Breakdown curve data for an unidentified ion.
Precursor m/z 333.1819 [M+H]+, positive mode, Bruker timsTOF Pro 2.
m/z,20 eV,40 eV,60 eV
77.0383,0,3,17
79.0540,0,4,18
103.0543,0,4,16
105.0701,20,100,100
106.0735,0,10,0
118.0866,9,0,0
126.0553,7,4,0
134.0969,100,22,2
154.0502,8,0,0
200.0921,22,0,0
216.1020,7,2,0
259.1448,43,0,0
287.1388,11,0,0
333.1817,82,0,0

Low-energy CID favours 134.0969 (C9H12N+), whereas high-energy CID favours 105.0701 (C8H9+).
Formula:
C18H24N2O4
Translate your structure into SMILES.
CCOC(=O)C(C)NC(=O)C1CC(=O)N(CCc2ccccc2)C1
